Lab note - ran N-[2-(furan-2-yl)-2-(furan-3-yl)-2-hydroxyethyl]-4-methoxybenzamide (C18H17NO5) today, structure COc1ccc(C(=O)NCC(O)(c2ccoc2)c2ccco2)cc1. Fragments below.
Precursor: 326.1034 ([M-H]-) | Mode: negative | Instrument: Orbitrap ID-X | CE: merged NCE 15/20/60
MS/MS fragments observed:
258.076 999
67.018 105
123.032 101
200.034 67
326.102 62
159.031 49
230.081 48
41.998 41
